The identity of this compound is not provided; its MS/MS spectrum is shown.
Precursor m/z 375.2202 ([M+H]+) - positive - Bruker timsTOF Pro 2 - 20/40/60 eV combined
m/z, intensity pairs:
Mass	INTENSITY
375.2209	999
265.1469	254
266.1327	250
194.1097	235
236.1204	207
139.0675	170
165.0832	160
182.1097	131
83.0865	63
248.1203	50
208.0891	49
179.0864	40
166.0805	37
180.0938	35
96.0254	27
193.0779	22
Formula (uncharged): C20H27FN4O2. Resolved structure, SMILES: O=C(C1CN(C(=O)C2CCCCC2)C1)N1CCN(c2ccc(F)cn2)CC1.
